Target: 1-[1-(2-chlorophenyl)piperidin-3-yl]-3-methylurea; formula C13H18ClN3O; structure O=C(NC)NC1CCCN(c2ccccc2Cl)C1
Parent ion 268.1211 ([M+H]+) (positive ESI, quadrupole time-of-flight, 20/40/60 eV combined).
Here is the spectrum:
	84.081 0.11 (C5H10N+)
	111.000 0.20 (C6H4Cl+)
	130.066 0.11 (C9H8N+)
	138.011 0.27 (C7H5ClN+)
	140.027 0.10 (C7H7ClN+)
	166.043 0.14 (C9H9ClN+)
	194.074 1.00 (C11H13ClN+)
	211.100 0.15 (C11H16ClN2+)
	237.080 0.36 (C12H14ClN2O+)
	268.122 0.19 (C13H19ClN3O+)
CCS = 155.4
